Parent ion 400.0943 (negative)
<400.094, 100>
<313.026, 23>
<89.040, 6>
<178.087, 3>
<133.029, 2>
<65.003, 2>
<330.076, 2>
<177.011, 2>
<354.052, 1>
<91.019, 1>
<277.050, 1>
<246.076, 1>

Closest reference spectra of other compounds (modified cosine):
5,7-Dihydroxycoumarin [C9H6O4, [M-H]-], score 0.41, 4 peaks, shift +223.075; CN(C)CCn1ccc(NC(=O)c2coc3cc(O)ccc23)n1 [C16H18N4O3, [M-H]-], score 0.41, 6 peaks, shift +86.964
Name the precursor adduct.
[M-H]-
Give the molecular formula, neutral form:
C21H20ClNO5
Proposed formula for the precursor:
C21H19ClNO5-
Major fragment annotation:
313.026 C17H10ClO4-
Assign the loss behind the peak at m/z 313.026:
C4H9NO
Chemical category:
Flavonoids / Flavones
Title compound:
riviciclib
SMILES:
CN1CCC(c2c(O)cc(O)c3c(=O)cc(-c4ccccc4Cl)oc23)C1CO
Which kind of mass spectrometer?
Orbitrap ID-X, MSn scans merged into one pseudo-MS2
Collision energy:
merged NCE 20/40/60
